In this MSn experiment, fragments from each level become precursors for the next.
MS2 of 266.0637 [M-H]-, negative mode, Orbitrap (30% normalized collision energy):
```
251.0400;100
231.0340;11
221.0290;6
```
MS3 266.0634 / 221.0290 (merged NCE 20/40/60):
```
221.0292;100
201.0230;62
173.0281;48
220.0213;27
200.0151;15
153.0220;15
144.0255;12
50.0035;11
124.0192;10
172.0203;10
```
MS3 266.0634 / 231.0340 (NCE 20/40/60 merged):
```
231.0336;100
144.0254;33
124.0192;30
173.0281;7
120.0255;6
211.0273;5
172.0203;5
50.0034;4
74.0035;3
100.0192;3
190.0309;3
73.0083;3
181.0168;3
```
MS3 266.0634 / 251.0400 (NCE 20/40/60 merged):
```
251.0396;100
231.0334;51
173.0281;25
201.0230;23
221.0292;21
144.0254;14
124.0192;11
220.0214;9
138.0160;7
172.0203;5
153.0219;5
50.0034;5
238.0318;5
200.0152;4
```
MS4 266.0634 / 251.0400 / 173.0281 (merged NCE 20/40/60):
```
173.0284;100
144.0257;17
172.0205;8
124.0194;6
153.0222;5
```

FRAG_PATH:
C13H10F2NO3-, minus C2H5O gives C11H5F2NO2-
C13H10F2NO3-, minus CH4F gives C12H6FNO3-
C13H10F2NO3-, minus CH3 gives C12H7F2NO3-, minus C2H3FO2 gives C10H4FNO-
- Which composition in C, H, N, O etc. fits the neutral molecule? C13H11F2NO3
- Compound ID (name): Methyl 5-(2,4-difluorophenyl)-4-methoxy-1H-pyrrole-3-carboxylate
- Give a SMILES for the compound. COC(=O)c1c[nH]c(-c2ccc(F)cc2F)c1OC
